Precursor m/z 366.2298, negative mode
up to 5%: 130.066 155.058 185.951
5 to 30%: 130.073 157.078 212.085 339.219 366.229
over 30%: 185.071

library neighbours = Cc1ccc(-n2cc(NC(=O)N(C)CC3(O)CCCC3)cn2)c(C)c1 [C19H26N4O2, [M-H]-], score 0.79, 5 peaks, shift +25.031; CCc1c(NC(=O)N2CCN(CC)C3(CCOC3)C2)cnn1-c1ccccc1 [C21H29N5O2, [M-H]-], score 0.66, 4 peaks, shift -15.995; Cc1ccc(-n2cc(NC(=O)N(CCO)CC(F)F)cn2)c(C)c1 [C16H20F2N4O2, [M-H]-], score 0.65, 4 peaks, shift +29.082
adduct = [M-H]-
candidate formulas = C21H29N5O (-0.4 ppm), C18H35F2NO2S (+3.9 ppm), C16H35FN3O3P (-8.0 ppm); 23 CHNOPSFCl formulas within 10 ppm
formula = C21H29N5O
fragments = 339.219 C20H27N4O-; 185.071 C11H9N2O-; 157.078 C10H9N2-
groups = secondary amine; urea; benzene ring; piperidine; pyrrolidine; pyrazole
smiles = Cc1ccc(-n2cc(NC(=O)N3CCC(C4CCNC4)CC3)cn2)c(C)c1
instrument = Bruker timsTOF Pro 2
collision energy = 40 eV
ccs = 217.4
